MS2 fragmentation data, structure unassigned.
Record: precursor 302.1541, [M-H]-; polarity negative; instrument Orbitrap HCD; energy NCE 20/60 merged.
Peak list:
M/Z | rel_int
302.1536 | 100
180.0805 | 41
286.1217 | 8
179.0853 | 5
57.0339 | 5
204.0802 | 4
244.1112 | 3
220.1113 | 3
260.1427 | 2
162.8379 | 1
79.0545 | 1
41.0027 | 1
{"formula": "C21H21NO", "name": "3-(9H-fluoren-2-ylamino)-5,5-dimethylcyclohex-2-en-1-one", "smiles": "C1(Nc2ccc3c(c2)Cc2ccccc2-3)=CC(=O)CC(C)(C)C1"}
